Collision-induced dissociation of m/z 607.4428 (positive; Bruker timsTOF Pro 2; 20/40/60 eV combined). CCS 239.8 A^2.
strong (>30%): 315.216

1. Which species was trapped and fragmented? [2M+Na]+
2. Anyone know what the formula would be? C16H28N4O
3. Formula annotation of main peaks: 315.216 C16H28N4NaO+
